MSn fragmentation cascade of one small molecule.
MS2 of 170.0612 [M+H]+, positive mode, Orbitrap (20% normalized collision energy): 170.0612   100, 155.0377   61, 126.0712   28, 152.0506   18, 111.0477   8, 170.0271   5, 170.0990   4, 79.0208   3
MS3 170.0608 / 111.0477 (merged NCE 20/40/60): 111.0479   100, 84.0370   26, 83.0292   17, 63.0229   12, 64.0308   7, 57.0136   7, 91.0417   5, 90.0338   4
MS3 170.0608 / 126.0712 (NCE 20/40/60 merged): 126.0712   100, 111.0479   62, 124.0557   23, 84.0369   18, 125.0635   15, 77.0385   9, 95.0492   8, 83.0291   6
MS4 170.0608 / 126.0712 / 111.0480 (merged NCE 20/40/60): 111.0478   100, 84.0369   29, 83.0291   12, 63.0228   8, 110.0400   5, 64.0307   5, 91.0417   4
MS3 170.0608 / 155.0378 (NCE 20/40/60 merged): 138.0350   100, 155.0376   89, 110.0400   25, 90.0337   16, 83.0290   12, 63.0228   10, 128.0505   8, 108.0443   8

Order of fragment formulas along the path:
C8H9FNO2+, minus C2H3O2 gives C6H6FN+
C8H9FNO2+, minus CO2 gives C7H9FN+, minus CH3 gives C6H6FN+
C8H9FNO2+, minus CH3 gives C7H6FNO2+
What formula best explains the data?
C8H8FNO2
Identify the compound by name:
3-fluoro-4-(methylamino)benzoic acid
Enter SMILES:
CNc1ccc(C(=O)O)cc1F
